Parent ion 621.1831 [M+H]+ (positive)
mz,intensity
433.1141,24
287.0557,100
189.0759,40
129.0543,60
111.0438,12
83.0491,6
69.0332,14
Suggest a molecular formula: C29H32O15. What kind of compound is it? Flavonoid glycosides. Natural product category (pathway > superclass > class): Shikimates and Phenylpropanoids; Flavonoids; Flavonols. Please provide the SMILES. c1(=O)c(OC2OC(C)C(OC(C)=O)C(O)C2O)c(-c2ccc(O)cc2)oc2cc(OC3OC(C)C(O)C(O)C3O)cc(O)c12. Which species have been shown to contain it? Epimedium sutchuenense, Dryopteris crassirhizoma. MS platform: Orbitrap ID-X. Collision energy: NCE 20%.
